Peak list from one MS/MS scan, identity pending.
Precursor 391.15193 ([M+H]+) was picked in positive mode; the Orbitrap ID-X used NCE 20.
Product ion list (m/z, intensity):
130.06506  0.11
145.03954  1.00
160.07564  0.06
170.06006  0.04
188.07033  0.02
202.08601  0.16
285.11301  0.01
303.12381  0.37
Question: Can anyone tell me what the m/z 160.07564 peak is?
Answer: C10H10NO+
Question: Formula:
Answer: C20H18N6O3
Question: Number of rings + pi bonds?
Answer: 15
Question: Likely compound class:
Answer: Benzene and substituted derivatives / Benzoic acids and derivatives
Question: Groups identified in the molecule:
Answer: ester, amide, methoxy, benzene ring, indole
Question: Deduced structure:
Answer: COC(=O)C(Cc1c[nH]c2ccccc12)NC(=O)c1cccc(-n2cnnn2)c1
